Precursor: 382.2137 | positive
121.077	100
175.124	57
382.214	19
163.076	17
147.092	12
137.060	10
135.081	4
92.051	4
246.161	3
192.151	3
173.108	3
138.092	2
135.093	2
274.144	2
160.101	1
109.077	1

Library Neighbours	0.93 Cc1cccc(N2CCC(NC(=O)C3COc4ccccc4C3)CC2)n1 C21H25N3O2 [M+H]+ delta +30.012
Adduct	[M+H]+
Neutral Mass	381.2052
Formula	C22H27N3O3
Fragments	246.161 C14H20N3O+; 175.124 C11H15N2+; 163.076 C10H11O2+; 147.092 C9H11N2+; 137.060 C8H9O2+; 135.081 C9H11O+; 121.077 C7H9N2+; 92.051 C6H6N+
Groups	amide; methoxy; benzene ring; pyridine; piperidine
Smiles	N(C(=O)C1COc2cc(OC)ccc2C1)C1CCN(c2cccc(C)n2)CC1
Instrument	Bruker timsTOF Pro 2
Collision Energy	40 eV
Ccs	184.2
